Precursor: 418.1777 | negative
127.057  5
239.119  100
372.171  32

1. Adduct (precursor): [M+HCOO]-
2. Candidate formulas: C23H23N3O2 (+1.3 ppm), C20H24FN3O3 (-1.8 ppm), C13H29FN3O6P (+4.5 ppm), C13H27N9S2 (-9.6 ppm); 69 CHNOPSFCl formulas within 10 ppm
3. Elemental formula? C23H23N3O2
4. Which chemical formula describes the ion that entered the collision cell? C24H24N3O4-
5. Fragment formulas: 372.171 C23H22N3O2-; 239.119 C15H15N2O-; 127.057 C10H7-
6. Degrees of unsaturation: 14
7. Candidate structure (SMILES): O=C(NCc1ccccc1)N1CCN(C(=O)c2ccc3ccccc3c2)CC1
8. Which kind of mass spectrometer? Bruker timsTOF Pro 2
9. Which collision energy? stepped 20/40/60 eV
10. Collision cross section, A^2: 208.5
